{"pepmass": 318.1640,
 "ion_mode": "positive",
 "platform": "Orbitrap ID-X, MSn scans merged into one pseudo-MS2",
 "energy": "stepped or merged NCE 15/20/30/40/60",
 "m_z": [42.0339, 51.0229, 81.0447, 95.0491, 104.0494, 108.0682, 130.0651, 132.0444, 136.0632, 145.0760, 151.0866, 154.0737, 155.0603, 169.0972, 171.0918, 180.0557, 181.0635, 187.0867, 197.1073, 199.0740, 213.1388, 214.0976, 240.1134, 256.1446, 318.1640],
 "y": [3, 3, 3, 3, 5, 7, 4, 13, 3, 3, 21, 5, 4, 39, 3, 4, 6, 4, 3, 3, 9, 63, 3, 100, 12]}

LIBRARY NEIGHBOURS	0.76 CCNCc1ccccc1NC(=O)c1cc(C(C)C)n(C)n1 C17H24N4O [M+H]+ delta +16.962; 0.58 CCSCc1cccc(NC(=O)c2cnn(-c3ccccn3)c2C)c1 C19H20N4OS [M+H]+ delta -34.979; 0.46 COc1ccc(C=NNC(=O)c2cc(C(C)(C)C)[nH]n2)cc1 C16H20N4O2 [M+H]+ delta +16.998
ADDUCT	[M+H]+
CANDIDATE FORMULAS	C11H22F3N3O4 (+1.5 ppm), C17H23N3OS (+1.7 ppm), C15H28NO2PS (-3.5 ppm), C22H20FN (-4.0 ppm), C16H28ClNOS (-4.1 ppm); 14 CHNOPSFCl formulas within 5 ppm
FORMULA	C17H23N3OS
FRAGMENTS	256.1446 C15H18N3O+, 214.0976 C12H12N3O+, 151.0866 C8H11N2O+, 132.0444 C8H6NO+, 108.0682 C6H8N2+
GROUPS	amide; thioether; benzene ring; pyrazole
SMILES	CCSCc1cccc(NC(=O)c2cc(C(C)C)n(C)n2)c1
